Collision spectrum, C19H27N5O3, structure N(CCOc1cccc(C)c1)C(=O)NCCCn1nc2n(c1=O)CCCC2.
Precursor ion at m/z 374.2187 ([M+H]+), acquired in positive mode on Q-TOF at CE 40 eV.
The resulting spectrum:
{"productMz": [223.1198,180.1141,178.0980,152.0825],
 "h": [49,100,4,69]}
Ion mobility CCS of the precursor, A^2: 195.6
